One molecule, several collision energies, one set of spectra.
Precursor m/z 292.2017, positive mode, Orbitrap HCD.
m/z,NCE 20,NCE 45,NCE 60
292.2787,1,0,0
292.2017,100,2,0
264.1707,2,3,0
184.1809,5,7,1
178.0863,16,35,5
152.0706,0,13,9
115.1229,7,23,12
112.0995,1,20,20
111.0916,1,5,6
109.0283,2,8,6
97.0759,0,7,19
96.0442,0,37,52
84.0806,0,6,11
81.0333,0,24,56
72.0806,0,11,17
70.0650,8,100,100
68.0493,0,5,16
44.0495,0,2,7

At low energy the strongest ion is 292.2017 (C16H26N3O2+), but at high energy 70.0650 (C4H8N+) outgrows it.
Question: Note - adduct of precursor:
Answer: [M+H]+
Question: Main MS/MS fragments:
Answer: 178.0863 C10H12NO2+; 152.0706 C8H10NO2+; 115.1229 C6H15N2+; 112.0995 C6H12N2+; 97.0759 C5H9N2+; 96.0442 C5H6NO+; 84.0806 C5H10N+; 81.0333 C5H5O+
Question: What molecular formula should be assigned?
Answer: C16H25N3O2
Question: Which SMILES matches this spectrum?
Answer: CCN1CCN(C2CCN(C(=O)Cc3ccco3)C2)CC1
